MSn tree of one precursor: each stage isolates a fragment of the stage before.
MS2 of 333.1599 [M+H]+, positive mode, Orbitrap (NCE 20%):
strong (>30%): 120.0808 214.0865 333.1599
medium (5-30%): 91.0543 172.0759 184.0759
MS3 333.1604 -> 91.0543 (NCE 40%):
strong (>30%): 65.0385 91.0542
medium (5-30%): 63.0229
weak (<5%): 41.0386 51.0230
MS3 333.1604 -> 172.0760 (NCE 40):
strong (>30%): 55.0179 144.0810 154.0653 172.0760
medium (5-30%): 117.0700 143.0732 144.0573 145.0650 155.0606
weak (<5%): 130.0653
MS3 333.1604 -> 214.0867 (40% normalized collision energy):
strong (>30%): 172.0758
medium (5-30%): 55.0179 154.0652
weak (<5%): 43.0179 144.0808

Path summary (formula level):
C21H21N2O2+ -(C14H14N2O2)-> C7H7+
C21H21N2O2+ -(C10H11NO)-> C11H10NO+
C21H21N2O2+ -(C8H9N)-> C13H12NO2+
What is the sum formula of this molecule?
C21H20N2O2
Can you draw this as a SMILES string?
CC(=O)Nc1cccc2ccc3c(c12)CN(Cc1ccccc1)CO3
